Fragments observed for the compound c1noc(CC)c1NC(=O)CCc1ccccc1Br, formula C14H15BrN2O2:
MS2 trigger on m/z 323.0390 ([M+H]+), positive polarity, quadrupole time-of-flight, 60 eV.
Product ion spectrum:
strong (>30%): 77.039 [C6H5+] 103.055 [C8H7+] 104.062 [C8H8+] 168.965 [C7H6Br+]
medium (5-30%): 78.047 [C6H6+] 89.039 [C7H5+] 90.047 [C7H6+] 115.055 [C9H7+]
